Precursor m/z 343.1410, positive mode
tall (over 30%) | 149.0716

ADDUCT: [M+H]+
NEUTRAL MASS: 342.1328
FORMULA: C17H18N4O4
FRAGMENTS: 149.0716 C8H9N2O+
SMILES: c1cc(C(=O)NCC(=O)O)ccc1NC(=O)c1cnn2c1CCCC2
INSTRUMENT: Bruker timsTOF Pro 2
COLLISION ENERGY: 40 eV
CCS: 192.7
